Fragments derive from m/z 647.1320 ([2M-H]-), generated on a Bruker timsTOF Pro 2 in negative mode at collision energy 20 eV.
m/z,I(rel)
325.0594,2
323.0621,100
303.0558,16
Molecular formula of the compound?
C13H13FN4O3S
Fragment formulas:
323.0621 C13H12FN4O3S-; 303.0558 C13H11N4O3S-
Which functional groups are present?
amide; sulfonamide; benzene ring; pyrazole; aryl fluoride
Deduced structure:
O=C(Nc1cn[nH]c1)c1ccc(F)c(S(=O)(=O)NC2CC2)c1
